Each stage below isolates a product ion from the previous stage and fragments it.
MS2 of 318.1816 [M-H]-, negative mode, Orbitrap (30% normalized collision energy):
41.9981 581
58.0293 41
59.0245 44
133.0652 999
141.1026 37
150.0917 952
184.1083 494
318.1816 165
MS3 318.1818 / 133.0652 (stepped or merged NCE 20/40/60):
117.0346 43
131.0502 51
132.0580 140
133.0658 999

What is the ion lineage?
C17H24N3O3-, minus C8H15N3O2 gives C9H9O-
Formula: C17H25N3O3
Name: 1-(1-acetylpiperidin-4-yl)-3-[1-(4-hydroxyphenyl)propan-2-yl]urea
Smiles: CC(=O)N1CCC(NC(=O)NC(C)Cc2ccc(O)cc2)CC1
